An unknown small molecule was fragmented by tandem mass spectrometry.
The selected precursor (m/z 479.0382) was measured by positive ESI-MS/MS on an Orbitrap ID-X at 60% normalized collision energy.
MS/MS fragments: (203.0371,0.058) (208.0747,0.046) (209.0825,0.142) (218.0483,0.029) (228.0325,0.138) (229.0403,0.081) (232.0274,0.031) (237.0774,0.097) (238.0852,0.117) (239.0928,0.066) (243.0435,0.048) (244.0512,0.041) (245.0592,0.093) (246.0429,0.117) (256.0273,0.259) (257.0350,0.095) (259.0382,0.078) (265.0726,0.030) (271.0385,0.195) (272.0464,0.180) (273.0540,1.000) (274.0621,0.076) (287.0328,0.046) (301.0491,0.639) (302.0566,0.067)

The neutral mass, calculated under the [M+H]+ assumption, is 479.0382 - 1.0073 = 478.0309 Da.
Elemental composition C20H13ClF2N4O4S (-1.0 ppm, RDBE 15), picked from 268 formulas within 5 ppm.
Going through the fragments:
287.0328 C13H8ClN4O2+, loss of C7H6F2O2S
273.0540 C13H10ClN4O+, loss of C7H4F2O3S
259.0382 C12H8ClN4O+, loss of C8H6F2O3S
256.0273 C13H7ClN3O+, loss of C7H7F2NO3S
246.0429 C12H9ClN3O+, loss of C8H5F2NO3S
239.0928 C13H11N4O+, loss of C7H3ClF2O3S
237.0774 C13H9N4O+, loss of C7H5ClF2O3S
Which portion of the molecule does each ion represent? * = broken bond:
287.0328 *Nc1cc(-c2ccc3ncc(Cl)c(=O)n3c2)cnc1O*
273.0540 *Nc1cc(-c2ccc3ncc(Cl)c(=O)n3c2)cnc1*
256.0273 *c1cc(-c2ccc3ncc(Cl)c(=O)n3c2)cnc1*
Result: PI3K/mTOR Inhibitor-2 | C20H13ClF2N4O4S | COc1ncc(-c2ccc3ncc(Cl)c(=O)n3c2)cc1NS(=O)(=O)c1ccc(F)cc1F
